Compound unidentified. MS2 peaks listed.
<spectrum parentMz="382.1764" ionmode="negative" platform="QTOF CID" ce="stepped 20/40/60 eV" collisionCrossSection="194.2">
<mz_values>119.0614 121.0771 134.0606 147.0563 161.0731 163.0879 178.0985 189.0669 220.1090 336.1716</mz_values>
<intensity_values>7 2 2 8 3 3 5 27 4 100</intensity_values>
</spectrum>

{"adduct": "[M+HCOO]-", "formula": "C20H23N3O2", "smiles": "CC(=O)Nc1cccc(CNC(=O)N(C)C2CCc3ccccc32)c1"}
